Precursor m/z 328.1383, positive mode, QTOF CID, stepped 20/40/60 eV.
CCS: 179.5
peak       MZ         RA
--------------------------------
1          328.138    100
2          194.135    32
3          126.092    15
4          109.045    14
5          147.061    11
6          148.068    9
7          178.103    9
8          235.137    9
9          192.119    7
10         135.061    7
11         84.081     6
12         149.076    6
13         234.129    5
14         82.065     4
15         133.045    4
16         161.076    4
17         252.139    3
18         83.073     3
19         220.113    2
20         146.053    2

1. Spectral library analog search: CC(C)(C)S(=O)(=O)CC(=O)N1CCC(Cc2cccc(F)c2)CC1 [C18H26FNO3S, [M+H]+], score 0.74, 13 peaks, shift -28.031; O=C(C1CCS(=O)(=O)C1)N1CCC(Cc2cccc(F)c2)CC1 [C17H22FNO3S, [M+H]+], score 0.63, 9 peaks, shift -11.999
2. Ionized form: [M+H]+
3. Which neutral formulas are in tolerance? C14H16F3N5O (+1.0 ppm), C16H22FNO3S (+1.8 ppm), C13H21ClF3N3O (-4.6 ppm), C11H25N3O4S2 (+7.3 ppm), C14H21F4NOS (+9.2 ppm); 44 CHNOPSFCl formulas within 10 ppm
4. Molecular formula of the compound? C16H22FNO3S
5. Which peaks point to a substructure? 109.045 = fluorobenzyl; 84.081 = tetrahydropyridinium (piperidine type)
6. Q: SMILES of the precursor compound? CCS(=O)(=O)CC(=O)N1CCC(Cc2cccc(F)c2)CC1
